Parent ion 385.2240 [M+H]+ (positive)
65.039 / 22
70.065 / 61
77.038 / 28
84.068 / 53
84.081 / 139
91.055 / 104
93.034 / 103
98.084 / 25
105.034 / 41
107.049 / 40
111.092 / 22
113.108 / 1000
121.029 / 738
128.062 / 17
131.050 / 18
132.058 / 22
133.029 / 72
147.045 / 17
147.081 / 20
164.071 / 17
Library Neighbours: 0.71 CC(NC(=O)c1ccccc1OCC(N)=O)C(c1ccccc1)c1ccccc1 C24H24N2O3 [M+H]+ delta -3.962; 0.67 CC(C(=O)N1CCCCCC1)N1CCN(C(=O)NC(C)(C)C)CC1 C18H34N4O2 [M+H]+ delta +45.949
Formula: C21H28N4O3
Fragments: 133.029 C8H5O2+, 121.029 C7H5O2+, 113.108 C6H13N2+, 93.034 C6H5O+, 91.055 C7H7+, 84.081 C5H10N+, 84.068 C4H8N2+, 70.065 C4H8N+
Groups: amide; tertiary amine; benzene ring; piperazine
Name: 1-[2-(cyclopropylmethoxy)benzoyl]-4-[1-(3-ethyl-1,2,4-oxadiazol-5-yl)ethyl]piperazine
Smiles: CCc1noc(C(C)N2CCN(C(=O)c3ccccc3OCC3CC3)CC2)n1
Instrument: Bruker timsTOF Pro 2
Collision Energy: 60 eV
Ccs: 195.3
